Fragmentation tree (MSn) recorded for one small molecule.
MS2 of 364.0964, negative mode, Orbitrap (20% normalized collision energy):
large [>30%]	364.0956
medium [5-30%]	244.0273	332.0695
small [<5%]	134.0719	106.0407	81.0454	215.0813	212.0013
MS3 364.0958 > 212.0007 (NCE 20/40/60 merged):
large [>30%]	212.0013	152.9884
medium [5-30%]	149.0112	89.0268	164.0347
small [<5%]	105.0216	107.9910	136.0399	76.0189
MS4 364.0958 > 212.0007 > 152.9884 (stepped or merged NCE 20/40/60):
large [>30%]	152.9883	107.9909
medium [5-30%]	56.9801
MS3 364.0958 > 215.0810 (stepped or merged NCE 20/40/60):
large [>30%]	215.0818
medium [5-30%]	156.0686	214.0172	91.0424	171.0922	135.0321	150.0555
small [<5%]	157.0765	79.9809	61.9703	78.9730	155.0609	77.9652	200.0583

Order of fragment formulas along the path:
C16H18N3O5S- -(C8H12N2O)-> C8H6NO4S-
ADDUCT: [M-H]-
FORMULA: C16H19N3O5S
SMILES: COC(=O)c1ccc(OC)c(S(=O)(=O)NC2CCn3nccc3C2)c1
